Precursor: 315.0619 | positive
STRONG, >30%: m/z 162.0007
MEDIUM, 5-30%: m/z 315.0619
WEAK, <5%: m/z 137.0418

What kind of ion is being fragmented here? [M+H]+
What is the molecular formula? C16H14N2OS2
Formula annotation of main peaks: 162.0007 C8H4NOS+
Structure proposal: s1cnc2ccc(C(=O)N3CCC(c4ccsc4)C3)cc12
Instrument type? Orbitrap ID-X
Which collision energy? NCE 30%
